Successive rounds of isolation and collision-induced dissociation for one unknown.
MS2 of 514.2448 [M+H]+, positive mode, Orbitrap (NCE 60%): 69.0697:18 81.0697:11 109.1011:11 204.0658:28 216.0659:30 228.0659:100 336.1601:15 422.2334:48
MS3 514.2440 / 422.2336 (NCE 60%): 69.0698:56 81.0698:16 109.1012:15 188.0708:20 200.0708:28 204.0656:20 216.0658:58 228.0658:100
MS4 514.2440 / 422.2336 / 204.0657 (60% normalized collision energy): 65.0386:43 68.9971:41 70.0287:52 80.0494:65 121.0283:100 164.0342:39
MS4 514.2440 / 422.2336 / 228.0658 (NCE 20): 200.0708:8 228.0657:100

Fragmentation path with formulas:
C28H36NO8+, minus C2H4O4 gives C26H32NO4+
1. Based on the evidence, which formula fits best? C28H35NO8
2. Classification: Organic acids and derivatives > Carboxylic acids and derivatives > Amino acids, peptides, and analogues
3. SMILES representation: CC(C)=CCCC1(C)Oc2cc3c(c4c2C2C(O4)C(C)(O)CCC21)CN(C(CCC(=O)O)C(=O)O)C3=O
